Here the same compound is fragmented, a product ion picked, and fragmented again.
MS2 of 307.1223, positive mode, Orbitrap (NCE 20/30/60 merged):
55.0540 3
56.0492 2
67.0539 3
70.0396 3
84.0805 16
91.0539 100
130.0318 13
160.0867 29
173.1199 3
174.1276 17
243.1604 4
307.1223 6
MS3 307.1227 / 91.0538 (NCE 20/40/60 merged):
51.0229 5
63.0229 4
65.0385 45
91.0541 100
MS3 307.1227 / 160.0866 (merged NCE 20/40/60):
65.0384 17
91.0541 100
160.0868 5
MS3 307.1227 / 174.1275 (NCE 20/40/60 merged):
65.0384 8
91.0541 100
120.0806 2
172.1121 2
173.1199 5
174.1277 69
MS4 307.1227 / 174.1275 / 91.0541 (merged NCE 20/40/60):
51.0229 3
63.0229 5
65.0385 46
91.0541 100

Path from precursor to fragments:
C14H19N4O2S+, minus C7H12N4O2S gives C7H7+
Q: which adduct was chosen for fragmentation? [M+H]+. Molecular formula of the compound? C14H18N4O2S. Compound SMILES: O=S(=O)(Cc1ccccc1)N1CCC(n2ccnn2)CC1.
